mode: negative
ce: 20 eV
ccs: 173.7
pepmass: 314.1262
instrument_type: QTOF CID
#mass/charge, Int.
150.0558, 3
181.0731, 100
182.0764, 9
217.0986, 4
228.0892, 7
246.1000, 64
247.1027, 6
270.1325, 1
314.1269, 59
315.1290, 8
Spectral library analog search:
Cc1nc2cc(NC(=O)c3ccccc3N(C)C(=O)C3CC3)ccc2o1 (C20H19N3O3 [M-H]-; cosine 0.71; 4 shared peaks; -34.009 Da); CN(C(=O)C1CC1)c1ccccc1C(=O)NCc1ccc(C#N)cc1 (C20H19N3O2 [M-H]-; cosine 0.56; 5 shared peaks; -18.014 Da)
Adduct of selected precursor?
[M-H]-
Deduce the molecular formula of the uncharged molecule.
C15H17N5O3
Deduce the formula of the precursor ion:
C15H16N5O3-
Precursor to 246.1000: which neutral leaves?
C4H4O
Structure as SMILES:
N(C)(C(=O)C1CC1)c1ccccc1C(=O)NCc1n[nH]c(=O)[nH]1
